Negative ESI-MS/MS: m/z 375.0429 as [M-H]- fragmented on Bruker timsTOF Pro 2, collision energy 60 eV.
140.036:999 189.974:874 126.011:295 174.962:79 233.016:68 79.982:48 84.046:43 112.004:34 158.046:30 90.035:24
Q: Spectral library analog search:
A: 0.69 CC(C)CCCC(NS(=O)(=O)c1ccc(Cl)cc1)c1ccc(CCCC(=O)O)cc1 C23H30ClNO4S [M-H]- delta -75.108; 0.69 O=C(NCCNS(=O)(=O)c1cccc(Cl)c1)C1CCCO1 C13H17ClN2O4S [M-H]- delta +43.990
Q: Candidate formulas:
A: C14H17ClN2O6S (+1.6 ppm), C23H14ClFS (+3.5 ppm), C18H8F4N2O3 (+8.2 ppm); 196 CHNOPSFCl formulas within 10 ppm
Q: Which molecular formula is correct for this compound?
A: C14H17ClN2O6S
Q: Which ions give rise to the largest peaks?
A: 189.974 C6H5ClNO2S-, 174.962 C6H4ClO2S-, 140.036 C6H6NO3-
Q: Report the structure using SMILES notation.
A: C(=O)(O)C1CCC(C(=O)NCCNS(=O)(=O)c2cccc(Cl)c2)O1
